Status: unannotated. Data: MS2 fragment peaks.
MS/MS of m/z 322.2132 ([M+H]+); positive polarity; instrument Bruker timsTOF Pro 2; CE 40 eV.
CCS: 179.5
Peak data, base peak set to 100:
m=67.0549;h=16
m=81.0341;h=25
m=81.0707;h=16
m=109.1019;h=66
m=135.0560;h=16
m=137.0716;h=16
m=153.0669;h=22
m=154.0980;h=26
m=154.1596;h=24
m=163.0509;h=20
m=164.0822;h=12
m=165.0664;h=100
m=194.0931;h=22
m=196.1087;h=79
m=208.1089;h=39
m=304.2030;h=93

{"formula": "C17H27N3O3", "smiles": "Cc1nnc(C23COCC2CN(CC2(O)CCC(C)CC2)C3)o1"}
